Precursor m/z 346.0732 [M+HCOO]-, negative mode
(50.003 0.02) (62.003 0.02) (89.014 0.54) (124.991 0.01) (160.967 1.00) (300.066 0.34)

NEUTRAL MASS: 301.0749
CANDIDATE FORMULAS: C10H20ClNO5S (-0.2 ppm), C13H17Cl2N3O (+0.4 ppm), C14H14F3NOS (+0.6 ppm), C9H12FN7O2S (-2.4 ppm), C9H9F6N5 (-4.0 ppm); 27 CHNOPSFCl formulas within 5 ppm
FORMULA: C13H17Cl2N3O
FRAGMENTS: 89.014 C5HN2-
GROUPS: urea; pyridine; aryl chloride
SMILES: O=C(Nc1cc(Cl)nc(Cl)c1)NC1CCCCCC1
INSTRUMENT: Orbitrap ID-X, MSn scans merged into one pseudo-MS2
COLLISION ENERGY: stepped or merged NCE 15/20/40/60
